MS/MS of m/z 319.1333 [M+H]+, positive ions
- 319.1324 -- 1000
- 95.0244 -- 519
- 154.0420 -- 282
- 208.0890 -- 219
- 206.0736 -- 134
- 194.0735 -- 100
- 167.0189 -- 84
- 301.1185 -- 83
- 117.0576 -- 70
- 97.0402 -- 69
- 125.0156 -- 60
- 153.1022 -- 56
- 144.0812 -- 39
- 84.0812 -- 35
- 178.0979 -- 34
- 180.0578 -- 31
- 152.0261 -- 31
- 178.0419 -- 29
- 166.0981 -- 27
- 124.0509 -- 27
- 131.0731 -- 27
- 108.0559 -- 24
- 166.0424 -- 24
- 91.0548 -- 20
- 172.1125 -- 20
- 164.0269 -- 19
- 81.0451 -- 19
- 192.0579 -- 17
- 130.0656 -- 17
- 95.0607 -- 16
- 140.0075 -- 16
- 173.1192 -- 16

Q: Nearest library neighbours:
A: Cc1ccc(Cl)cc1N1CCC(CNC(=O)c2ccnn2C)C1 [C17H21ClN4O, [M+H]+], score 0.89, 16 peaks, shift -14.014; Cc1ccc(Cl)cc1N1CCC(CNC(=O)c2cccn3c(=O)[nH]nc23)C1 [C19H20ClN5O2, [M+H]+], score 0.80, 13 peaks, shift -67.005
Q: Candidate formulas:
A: C14H24ClN2O2P (-1.2 ppm), C16H19ClN4O (+4.0 ppm), C11H24FO7P (+5.2 ppm); 54 CHNOPSFCl formulas within 10 ppm
Q: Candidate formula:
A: C16H19ClN4O
Q: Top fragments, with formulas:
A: 208.0890 C12H15ClN+; 206.0736 C12H13ClN+; 194.0735 C11H13ClN+; 154.0420 C8H9ClN+; 95.0244 C4H3N2O+
Q: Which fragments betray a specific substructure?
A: 125.0156 = chlorobenzyl
Q: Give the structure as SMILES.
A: Cc1ccc(Cl)cc1N1CCC(CNC(=O)c2cc[nH]n2)C1
Q: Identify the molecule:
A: N-{[1-(5-chloro-2-methylphenyl)pyrrolidin-3-yl]methyl}-1H-pyrazole-3-carboxamide
Q: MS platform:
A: Bruker timsTOF Pro 2
Q: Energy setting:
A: 20/40/60 eV combined
